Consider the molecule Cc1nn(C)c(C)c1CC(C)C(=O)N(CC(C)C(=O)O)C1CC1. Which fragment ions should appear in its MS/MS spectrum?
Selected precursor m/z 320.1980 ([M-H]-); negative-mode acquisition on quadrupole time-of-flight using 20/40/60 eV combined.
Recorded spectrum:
<5%: 112.0763	162.0796
5-30%: 142.0872	177.1035
>30%: 234.1610	320.1974
